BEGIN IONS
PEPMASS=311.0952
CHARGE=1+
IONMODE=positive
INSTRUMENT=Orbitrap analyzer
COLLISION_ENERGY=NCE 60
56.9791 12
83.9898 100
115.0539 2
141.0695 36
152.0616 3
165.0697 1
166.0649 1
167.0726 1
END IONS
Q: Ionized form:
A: [M+H]+
Q: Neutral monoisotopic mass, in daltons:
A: 310.0888
Q: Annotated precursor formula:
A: C16H15N4OS+
Q: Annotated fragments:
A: 141.0695 C11H9+
Q: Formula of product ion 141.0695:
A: C11H9+
Q: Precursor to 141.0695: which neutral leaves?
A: C5H6N4OS
Q: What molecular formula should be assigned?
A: C16H14N4OS
Q: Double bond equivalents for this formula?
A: 12
Q: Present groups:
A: methoxy, benzene ring
Q: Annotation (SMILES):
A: COCc1nnc2sc(Cc3cccc4ccccc34)nn12
